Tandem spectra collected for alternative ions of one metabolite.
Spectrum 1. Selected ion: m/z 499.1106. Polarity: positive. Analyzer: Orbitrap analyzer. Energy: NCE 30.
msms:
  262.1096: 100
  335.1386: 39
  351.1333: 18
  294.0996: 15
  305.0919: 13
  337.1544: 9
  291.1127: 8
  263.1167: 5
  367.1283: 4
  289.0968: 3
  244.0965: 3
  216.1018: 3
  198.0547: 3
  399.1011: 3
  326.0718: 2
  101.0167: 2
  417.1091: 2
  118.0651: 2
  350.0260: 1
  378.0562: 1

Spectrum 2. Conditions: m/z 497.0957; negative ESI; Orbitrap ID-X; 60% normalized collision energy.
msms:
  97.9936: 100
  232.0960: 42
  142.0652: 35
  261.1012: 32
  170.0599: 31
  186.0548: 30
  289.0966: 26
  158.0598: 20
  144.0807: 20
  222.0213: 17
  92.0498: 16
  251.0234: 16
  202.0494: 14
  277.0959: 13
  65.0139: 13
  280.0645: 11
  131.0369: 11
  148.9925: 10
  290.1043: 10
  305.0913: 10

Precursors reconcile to 498.1033 from 499.1106 as [M+H]+; 498.1030 from 497.0957 as [M-H]-.
Formula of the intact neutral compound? C23H22N4O5S2. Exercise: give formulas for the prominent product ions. from the [M+H]+ precursor, 337.1544 C20H21N2O3+, 305.0919 C18H13N2O3+, 291.1127 C18H15N2O2+, 289.0968 C18H13N2O2+. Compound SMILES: CCOC(=O)C1(C)C=C(Nc2ccc(S(=O)(=O)Nc3nccs3)cc2)C(=O)N1c1ccccc1. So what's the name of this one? ethyl 2-methyl-5-oxo-1-phenyl-4-[4-(1,3-thiazol-2-ylsulfamoyl)anilino]pyrrole-2-carboxylate.
